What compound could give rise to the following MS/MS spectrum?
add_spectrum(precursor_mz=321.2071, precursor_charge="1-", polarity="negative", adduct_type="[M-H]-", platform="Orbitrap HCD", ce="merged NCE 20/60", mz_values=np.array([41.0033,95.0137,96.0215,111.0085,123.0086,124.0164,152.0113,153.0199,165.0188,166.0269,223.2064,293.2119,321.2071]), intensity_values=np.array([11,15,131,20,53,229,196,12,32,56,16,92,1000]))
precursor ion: C19H29O4-
fragments: 152.0113 C7H4O4-, 124.0164 C6H4O3-, 96.0215 C5H4O2-
formula: C19H30O4
groups: ketone, long alkyl chain
smiles: CCCCCCCCCCCCCC1=C(O)C(=O)C=C(O)C1=O
name: Rapanone
